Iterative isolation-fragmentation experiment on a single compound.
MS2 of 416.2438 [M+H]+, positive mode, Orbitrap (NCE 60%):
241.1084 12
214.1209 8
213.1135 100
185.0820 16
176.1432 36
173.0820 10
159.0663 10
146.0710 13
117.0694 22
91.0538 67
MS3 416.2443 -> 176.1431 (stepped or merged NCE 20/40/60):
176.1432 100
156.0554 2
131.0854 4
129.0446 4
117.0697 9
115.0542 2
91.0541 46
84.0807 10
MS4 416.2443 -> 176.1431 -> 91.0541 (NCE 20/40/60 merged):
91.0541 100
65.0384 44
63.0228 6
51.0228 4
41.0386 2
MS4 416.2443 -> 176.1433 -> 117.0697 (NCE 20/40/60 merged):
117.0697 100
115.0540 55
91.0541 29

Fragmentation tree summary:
C25H30N5O+ -(C13H12N4O)-> C12H18N+ -(C5H11N)-> C7H7+
C25H30N5O+ -(C13H12N4O)-> C12H18N+ -(C3H9N)-> C9H9+
- Best-fit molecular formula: C25H29N5O
- Predicted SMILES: O=C(C1CCCN(c2cnc3nccnc3c2)C1)N1CCC(Cc2ccccc2)CC1
- Known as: 3-(4-BENZYLPIPERIDINE-1-CARBONYL)-1-{PYRIDO[2,3-B]PYRAZIN-7-YL}PIPERIDINE
